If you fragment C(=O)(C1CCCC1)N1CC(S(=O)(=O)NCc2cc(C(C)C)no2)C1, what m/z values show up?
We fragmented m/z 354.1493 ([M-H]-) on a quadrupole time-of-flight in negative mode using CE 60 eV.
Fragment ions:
strong (>30%): 63.9626 112.0773 152.1082
medium (5-30%): 64.9700 79.9807 111.0808 125.0973 216.0705
weak (<5%): 61.9701 108.0465 108.0536 160.0081 216.0759
Collision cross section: 192.7
